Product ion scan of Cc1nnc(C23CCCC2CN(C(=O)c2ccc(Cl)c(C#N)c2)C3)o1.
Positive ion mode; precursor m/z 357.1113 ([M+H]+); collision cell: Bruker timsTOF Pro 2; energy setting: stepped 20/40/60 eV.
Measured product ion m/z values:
100.0183  75, 135.9955  238, 163.9925  1000, 192.1145  28, 357.1120  841
Collision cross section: 187.1
